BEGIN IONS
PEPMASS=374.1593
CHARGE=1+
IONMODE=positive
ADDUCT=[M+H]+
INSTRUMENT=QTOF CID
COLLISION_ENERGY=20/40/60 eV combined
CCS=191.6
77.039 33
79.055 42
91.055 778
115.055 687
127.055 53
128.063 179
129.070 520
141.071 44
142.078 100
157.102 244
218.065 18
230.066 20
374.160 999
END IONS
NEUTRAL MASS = 373.1514
PRECURSOR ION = C19H19F3N5+
FORMULA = C19H18F3N5
SMILES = Cc1cc(N2CCCC2C=Cc2ccccc2)n2nc(C(F)(F)F)nc2n1
